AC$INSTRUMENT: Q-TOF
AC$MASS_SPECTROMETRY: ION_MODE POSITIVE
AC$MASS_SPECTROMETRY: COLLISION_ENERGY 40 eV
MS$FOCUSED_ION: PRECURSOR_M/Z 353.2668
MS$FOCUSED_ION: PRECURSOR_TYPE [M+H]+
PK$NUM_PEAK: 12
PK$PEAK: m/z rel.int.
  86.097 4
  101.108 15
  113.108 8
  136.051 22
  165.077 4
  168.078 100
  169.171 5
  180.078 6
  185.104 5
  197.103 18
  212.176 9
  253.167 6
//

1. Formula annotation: C17H32N6O2
2. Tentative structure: N(C(=O)NCC(C(C)C)N1CCN(C)CC1)c1cnn(CCOC)c1
